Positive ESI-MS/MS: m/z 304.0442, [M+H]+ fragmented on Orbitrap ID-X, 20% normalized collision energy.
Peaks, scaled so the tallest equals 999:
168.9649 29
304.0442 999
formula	C14H14BrN3
smiles	Brc1cccc(CNc2ccnc(C3CC3)n2)c1
